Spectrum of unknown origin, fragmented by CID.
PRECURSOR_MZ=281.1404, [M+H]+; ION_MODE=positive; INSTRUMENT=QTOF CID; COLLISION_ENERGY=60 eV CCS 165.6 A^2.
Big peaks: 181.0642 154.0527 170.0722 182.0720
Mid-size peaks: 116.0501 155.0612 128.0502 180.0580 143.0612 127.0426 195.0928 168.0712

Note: [M+H]+ assumed; M = 281.1404 - 1.0073 = 280.1331 Da.
20 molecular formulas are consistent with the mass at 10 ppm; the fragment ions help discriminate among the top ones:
C16H16N4O +2.5 ppm, 97%
C8H20N6O3S +4.9 ppm, 93%
C9H13FN10 +8.0 ppm, 93%
With C16H16N4O, the peak at m/z 180.0580 becomes C11H6N3+; with C9H13FN10 it stays unassigned.
In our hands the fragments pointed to C16H16N4O: +2.5 ppm, RDBE 11.
What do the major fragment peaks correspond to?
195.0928 C13H11N2+, loss of C3H6N2O
182.0720 C11H8N3+, loss of C5H9NO
180.0580 C11H6N3+, loss of C5H11NO
170.0722 C10H8N3+, loss of C6H9NO
155.0612 C10H7N2+, loss of C6H10N2O
154.0527 C10H6N2+, loss of C6H11N2O
143.0612 C9H7N2+, loss of C7H10N2O
128.0502 C9H6N+, loss of C7H11N3O
127.0426 C9H5N+, loss of C7H12N3O
Cleavage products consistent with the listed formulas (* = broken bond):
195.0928 *c1cnc2ccccc2c1N1CCC(*)C1
170.0722 *N(*)c1c(C#N)cnc2ccccc12
155.0612 *c1c(C#N)cnc2ccccc12
154.0527 *c1c(C#N)cnc2ccccc12
Our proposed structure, N#Cc1cnc2ccccc2c1N1CCC(CC(N)=O)C1, matches the formula C16H16N4O.
